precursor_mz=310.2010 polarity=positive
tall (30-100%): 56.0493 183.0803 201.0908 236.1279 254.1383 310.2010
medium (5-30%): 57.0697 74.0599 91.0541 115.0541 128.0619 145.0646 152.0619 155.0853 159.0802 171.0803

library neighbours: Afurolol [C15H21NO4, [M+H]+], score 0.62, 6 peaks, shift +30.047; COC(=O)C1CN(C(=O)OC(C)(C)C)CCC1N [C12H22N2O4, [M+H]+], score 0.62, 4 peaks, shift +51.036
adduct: [M+H]+
neutral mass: 309.1940
formula: C17H27NO4
precursor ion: C17H28NO4+
fragments: 254.1383 C13H20NO4+; 236.1279 C13H18NO3+; 201.0908 C13H13O2+; 183.0803 C13H11O+; 171.0803 C12H11O+; 145.0646 C10H9O+; 74.0599 C3H8NO+; 56.0493 C3H6N+
diagnostic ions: 91.0541 = benzyl/tropylium; 57.0697 = butyl cation
groups: alcohol; secondary amine; benzene ring
smiles: C1c2c(cccc2OCC(O)CNC(C)(C)C)CC(O)C1O
name: nadolol
instrument: Orbitrap ID-X, MSn scans merged into one pseudo-MS2
collision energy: stepped or merged NCE 20/30/40/60
